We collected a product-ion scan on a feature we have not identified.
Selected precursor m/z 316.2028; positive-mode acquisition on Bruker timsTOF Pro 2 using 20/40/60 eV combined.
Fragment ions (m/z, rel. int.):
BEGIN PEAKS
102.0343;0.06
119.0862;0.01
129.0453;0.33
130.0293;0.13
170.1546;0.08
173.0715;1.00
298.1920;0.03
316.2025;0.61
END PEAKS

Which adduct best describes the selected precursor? [M+H]+. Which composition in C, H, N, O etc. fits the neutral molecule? C18H25N3O2. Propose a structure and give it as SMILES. c1(=O)c2ccccc2ncn1CCN1CCC(O)CC(C)(C)C1.
